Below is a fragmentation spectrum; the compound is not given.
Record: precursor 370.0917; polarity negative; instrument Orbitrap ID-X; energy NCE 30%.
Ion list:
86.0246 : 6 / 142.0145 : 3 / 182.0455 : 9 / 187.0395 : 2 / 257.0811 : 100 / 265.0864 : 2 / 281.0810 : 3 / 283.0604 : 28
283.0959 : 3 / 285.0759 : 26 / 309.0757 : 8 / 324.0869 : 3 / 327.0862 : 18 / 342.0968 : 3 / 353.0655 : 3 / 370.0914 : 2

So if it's [M-H]-, the molecule itself is 370.0917 + 1.0073 = 371.0990 Da.
Neutral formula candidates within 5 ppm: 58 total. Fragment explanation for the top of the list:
C12H14FN7O6 0.0 ppm, 83%
C13H18N5O6P -1.3 ppm, 85%
C14H18ClN5O5 -1.8 ppm, 99%
C19H17NO7 -4.1 ppm, 99%
Fragment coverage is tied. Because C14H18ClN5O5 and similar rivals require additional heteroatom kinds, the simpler C19H17NO7 is chosen (-4.1 ppm; RDBE 12).
Key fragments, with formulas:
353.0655 C19H13O7-, loss of ammonia (H3N)
327.0862 C18H15O6-, loss of isocyanic acid (CHNO)
309.0757 C18H13O5-, loss of CH3NO2
285.0759 C16H13O5-, loss of C3H3NO2
283.0604 C16H11O5-, loss of C3H5NO2
281.0810 C17H13O4-, loss of C2H3NO3
257.0811 C15H13O4-, loss of C4H3NO3
182.0455 C8H8NO4-, loss of C11H8O3
86.0246 C3H4NO2-, loss of C16H12O5
So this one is Incyclinide, C19H17NO7, with SMILES NC(=O)C1=C(O)C2(O)C(=O)C3=C(O)c4c(O)cccc4CC3CC2CC1=O.
Stereoisomers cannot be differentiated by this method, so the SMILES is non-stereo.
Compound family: Tetracyclines
